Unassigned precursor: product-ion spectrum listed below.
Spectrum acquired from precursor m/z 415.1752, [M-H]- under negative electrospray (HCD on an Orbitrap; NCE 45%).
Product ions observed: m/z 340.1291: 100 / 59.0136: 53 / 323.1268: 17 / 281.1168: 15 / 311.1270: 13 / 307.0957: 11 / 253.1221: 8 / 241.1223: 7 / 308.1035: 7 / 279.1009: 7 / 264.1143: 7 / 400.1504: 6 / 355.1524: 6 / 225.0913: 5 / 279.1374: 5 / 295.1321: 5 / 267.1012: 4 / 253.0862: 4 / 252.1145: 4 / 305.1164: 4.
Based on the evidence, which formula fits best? C23H28O7
Connectivity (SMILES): COC(=O)C1(C)C(=O)C=CC2(C)c3c(O)cc(C(C)C)cc3C(O)C(OC(C)=O)C12
In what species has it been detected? Leonurus sibiricus, Chaiturus marrubiastrum
